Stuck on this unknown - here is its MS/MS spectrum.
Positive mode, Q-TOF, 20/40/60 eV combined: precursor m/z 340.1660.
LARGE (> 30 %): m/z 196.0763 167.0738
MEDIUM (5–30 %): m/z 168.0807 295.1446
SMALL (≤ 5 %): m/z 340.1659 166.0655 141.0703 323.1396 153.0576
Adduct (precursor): [M+H]+. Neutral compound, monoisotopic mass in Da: 339.1583. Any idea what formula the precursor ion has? C19H22N3O3+. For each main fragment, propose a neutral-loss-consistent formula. 196.0763 C13H10NO+, 168.0807 C12H10N+, 167.0738 C12H9N+. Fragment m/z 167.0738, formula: C12H9N+. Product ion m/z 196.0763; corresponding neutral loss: C6H12N2O2. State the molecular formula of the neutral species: C19H21N3O3. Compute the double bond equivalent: 11. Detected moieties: amide; methoxy; benzene ring; pyridine; pyrrolidine. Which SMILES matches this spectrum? COC1CC(C(N)=O)N(C(=O)c2cccc(-c3ccccn3)c2C)C1.
